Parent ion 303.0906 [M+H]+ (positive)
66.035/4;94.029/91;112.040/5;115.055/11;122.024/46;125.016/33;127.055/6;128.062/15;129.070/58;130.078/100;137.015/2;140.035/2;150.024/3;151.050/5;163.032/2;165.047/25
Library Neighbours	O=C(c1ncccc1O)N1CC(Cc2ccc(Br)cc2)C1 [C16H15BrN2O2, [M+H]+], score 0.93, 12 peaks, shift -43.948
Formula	C16H15ClN2O2
Diagnostic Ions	125.016 = chlorobenzyl
Smiles	O=C(c1cccc(=O)[nH]1)N1CCCC1c1ccccc1Cl
Name	6-[2-(2-chlorophenyl)pyrrolidine-1-carbonyl]-1,2-dihydropyridin-2-one
Instrument	Bruker timsTOF Pro 2
Collision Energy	40 eV
Ccs	164.1
